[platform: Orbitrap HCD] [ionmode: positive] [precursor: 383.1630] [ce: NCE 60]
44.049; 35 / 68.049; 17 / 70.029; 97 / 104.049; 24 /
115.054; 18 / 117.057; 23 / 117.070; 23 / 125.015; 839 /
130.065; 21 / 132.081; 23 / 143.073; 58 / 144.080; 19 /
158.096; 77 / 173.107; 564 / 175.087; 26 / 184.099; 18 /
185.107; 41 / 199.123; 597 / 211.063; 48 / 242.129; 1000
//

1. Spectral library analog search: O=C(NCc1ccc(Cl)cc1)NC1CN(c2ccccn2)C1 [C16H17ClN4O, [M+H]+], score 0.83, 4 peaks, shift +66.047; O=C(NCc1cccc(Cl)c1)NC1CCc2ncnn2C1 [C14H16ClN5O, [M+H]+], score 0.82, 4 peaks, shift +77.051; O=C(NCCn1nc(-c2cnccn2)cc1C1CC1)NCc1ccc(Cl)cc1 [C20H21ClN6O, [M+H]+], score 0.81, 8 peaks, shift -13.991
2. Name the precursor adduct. [M+H]+
3. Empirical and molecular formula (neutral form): C21H23ClN4O
4. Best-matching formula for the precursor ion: C21H24ClN4O+
5. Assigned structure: Cc1nn(CCNC(=O)NCc2ccc(Cl)cc2)c(C)c1-c1ccccc1
